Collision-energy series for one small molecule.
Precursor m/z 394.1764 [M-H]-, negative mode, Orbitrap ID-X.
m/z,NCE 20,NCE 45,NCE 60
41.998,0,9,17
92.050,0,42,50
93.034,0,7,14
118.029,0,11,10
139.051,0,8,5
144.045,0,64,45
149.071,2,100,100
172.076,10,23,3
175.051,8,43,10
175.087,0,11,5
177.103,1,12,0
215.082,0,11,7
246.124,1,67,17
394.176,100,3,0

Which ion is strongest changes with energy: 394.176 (C22H24N3O4-) at the low end, 149.071 (C8H9N2O-) at the high end.
Formula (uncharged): C22H25N3O4
Translate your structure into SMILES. CCOc1ccccc1C(=O)N1CCCC1C(=O)Nc1cccc(C(=O)NC)c1
